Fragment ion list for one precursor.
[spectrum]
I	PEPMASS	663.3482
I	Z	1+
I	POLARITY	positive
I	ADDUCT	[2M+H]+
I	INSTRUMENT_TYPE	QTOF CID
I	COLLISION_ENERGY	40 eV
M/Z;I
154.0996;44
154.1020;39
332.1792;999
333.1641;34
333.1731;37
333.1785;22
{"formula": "C18H22FN3O2", "smiles": "CC(CC(=O)N1CCc2c(O)nn(C)c2C1)Cc1cccc(F)c1"}
